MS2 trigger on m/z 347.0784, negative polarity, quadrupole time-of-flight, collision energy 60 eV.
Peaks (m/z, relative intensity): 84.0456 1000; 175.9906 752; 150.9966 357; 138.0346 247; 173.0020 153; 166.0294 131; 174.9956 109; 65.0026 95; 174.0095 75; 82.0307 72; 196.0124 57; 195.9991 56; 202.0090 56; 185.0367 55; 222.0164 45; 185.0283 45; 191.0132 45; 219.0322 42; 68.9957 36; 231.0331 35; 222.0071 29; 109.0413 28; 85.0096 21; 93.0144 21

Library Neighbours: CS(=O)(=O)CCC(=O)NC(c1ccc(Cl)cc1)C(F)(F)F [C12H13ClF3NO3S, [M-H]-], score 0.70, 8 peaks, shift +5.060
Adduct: [M-H]-
Formula: C15H16ClF3N2O2
Rdbe: 7
Smiles: O=C(CCN1CCCC1=O)NC(c1ccc(Cl)cc1)C(F)(F)F
